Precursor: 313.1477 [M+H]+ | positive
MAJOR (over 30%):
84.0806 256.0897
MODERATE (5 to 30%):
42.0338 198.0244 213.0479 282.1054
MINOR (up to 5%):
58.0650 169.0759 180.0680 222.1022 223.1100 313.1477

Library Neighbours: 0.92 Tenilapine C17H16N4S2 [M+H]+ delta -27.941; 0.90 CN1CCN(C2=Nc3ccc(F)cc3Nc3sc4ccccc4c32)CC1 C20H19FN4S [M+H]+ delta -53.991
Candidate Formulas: C16H22ClFN2O (-0.1 ppm), C9H24N6O2S2 (+0.7 ppm), C17H20N4S (-1.4 ppm), C12H23F2N2O3P (-3.2 ppm), C14H26F2OS2 (+3.6 ppm); 14 CHNOPSFCl formulas within 5 ppm
Formula: C17H20N4S
Fragments: 282.1054 C16H16N3S+; 256.0897 C14H14N3S+; 213.0479 C12H9N2S+; 198.0244 C11H6N2S+; 84.0806 C5H10N+; 42.0338 C2H4N+
Neutral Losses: CH5N (methylamine) to 282.1054
Name: olanzapine
Smiles: Cc1cc2c(s1)Nc1ccccc1N=C2N1CCN(C)CC1
Instrument: Orbitrap ID-X
Collision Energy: NCE 45%
